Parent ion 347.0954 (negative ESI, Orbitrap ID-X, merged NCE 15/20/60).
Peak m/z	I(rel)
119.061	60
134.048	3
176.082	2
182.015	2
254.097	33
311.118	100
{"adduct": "[M+Cl]-", "neutral_mass": "312.1256", "candidate_formulas": "C13H26ClO4P (+0.9 ppm), C13H20N4O3S (+1.2 ppm), C11H22FN2O5P (+3.1 ppm); 22 CHNOPSFCl formulas within 5 ppm", "formula": "C13H20N4O3S", "neutral_losses": "ClH (hydrogen chloride) to 311.118", "name": "N-(BUTAN-2-YL)-2,5-DIMETHYL-4-(5-METHYL-1,3,4-OXADIAZOL-2-YL)-1H-PYRROLE-3-SULFONAMIDE", "smiles": "CCC(C)NS(=O)(=O)c1c(C)[nH]c(C)c1-c1nnc(C)o1"}
